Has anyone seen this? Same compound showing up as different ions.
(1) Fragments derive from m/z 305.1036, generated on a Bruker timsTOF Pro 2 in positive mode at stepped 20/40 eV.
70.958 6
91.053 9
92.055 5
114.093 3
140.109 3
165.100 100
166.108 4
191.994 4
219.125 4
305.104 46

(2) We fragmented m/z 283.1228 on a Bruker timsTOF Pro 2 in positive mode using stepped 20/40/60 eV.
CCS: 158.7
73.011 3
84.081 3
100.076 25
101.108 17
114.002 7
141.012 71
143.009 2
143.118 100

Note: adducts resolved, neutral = 282.1144 from 305.1036 as [M+Na]+; 282.1155 from 283.1228 as [M+H]+.
FORMULA: C12H18N4O2S
FRAGMENTS: from the [M+H]+ precursor, 143.118 C7H15N2O+; 141.012 C5H5N2OS+; 101.108 C5H13N2+; 100.076 C5H10NO+; 84.081 C5H10N+
SMILES: CC(=O)N1CCCN(C(=O)Nc2nc(C)cs2)CC1
NAME: 4-acetyl-N-(4-methyl-1,3-thiazol-2-yl)-1,4-diazepane-1-carboxamide
